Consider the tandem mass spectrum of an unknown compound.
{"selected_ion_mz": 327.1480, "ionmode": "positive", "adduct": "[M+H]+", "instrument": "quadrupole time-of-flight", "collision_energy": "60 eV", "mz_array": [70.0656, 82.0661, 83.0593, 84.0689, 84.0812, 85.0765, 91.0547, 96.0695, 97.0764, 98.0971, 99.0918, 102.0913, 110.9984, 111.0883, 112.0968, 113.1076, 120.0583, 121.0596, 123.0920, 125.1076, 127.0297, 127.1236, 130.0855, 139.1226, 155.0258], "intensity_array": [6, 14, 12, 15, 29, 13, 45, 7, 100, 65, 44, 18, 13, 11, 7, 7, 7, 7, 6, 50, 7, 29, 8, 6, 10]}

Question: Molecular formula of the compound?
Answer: C16H23ClN2O3
Question: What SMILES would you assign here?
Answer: c1cccc(Cl)c1OCCN1CCN(C(CC)C(=O)O)CC1
Question: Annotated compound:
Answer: 2-{4-[2-(2-chlorophenoxy)ethyl]piperazin-1-yl}butanoic acid
